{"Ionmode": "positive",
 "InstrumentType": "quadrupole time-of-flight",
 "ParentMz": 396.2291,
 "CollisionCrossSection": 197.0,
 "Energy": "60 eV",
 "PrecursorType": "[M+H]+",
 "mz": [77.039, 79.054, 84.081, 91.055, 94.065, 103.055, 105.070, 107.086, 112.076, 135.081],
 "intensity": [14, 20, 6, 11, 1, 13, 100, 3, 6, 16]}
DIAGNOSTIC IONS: 91.055 = benzyl/tropylium; 84.081 = tetrahydropyridinium (piperidine type); 77.039 = phenyl
FORMULA: C23H29N3O3
SMILES: COc1cc(C)ccc1CNC(=O)N1CCC(C(=O)NCc2ccccc2)CC1
